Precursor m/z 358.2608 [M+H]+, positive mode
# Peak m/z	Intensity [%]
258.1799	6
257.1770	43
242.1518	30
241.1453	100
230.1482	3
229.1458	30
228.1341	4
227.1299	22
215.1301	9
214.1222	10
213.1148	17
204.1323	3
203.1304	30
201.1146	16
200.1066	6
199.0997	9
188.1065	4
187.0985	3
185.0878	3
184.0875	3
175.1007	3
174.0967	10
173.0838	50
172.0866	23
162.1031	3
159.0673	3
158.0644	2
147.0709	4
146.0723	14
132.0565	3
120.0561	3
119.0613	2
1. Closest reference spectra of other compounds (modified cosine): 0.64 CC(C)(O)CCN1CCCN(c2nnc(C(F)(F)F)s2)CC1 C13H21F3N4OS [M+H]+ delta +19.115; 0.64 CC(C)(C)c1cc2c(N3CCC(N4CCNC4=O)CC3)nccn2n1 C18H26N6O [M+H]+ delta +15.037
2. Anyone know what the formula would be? C20H31N5O
3. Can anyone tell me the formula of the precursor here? C20H32N5O+
4. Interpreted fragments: 257.1770 C15H21N4+; 241.1453 C14H17N4+; 229.1458 C13H17N4+; 203.1304 C11H15N4+; 173.0838 C9H9N4+
5. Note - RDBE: 8
6. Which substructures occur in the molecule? secondary amine, piperidine, pyrazole
7. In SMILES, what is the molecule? CC(C)(C)c1cc2c(N3CCCC(NC4CCOCC4)C3)nccn2n1
8. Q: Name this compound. 1-{2-tert-butylpyrazolo[1,5-a]pyrazin-4-yl}-N-(oxan-4-yl)piperidin-3-amine
9. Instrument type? Bruker timsTOF Pro 2
10. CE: 60 eV
11. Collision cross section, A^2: 196.5
